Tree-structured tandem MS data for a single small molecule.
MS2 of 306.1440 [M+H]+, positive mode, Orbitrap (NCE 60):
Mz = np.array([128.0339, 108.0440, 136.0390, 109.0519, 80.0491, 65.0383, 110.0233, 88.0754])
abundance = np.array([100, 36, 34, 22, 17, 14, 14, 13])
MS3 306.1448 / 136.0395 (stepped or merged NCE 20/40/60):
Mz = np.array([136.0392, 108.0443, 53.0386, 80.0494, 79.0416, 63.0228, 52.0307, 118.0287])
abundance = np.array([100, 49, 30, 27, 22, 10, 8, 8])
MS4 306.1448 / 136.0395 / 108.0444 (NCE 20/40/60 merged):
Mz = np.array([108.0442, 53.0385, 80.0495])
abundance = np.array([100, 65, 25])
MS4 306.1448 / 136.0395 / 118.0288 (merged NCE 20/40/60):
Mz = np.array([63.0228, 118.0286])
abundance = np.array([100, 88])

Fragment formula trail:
C15H20N3O4+, minus C8H14N2O2 gives C7H6NO2+, minus CO gives C6H6NO+
C15H20N3O4+, minus C8H14N2O2 gives C7H6NO2+, minus H2O gives C7H4NO+
{"formula": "C15H19N3O4", "smiles": "Cc1cc(C(=O)NCC(c2ccco2)N2CCOCC2)no1"}
